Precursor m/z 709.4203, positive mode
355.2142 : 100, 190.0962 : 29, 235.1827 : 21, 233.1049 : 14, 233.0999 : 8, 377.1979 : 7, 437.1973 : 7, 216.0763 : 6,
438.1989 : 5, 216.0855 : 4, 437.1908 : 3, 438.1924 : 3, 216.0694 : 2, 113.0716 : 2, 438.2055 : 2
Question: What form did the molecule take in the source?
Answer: [2M+H]+
Question: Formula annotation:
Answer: C20H26N4O2
Question: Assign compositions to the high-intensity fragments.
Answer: 355.2142 C20H27N4O2+; 235.1827 C14H23N2O+; 233.1049 C11H13N4O2+; 216.0763 C11H10N3O2+; 190.0962 C10H12N3O+
Question: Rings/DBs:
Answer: 10
Question: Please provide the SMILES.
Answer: N#Cc1ccc(OC2CCN(C(=O)NC3CCC4CCCC4C3)C2)nc1
Question: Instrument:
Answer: Bruker timsTOF Pro 2
Question: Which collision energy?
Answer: 40 eV
Question: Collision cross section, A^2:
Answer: 269.3
